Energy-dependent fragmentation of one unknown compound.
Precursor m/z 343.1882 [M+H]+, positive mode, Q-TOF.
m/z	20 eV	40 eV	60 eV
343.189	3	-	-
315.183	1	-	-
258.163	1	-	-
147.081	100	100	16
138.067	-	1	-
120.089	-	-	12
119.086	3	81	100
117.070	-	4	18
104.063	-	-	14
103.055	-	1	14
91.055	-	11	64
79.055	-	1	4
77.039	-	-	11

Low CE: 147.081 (C10H11O+) most intense. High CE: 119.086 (C9H11+) most intense.
- Composition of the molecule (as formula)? C17H22N6O2
- Please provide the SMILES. Cc1cc(C)c(C(=O)N2CCN(C(=O)Cn3cnnn3)CC2)c(C)c1
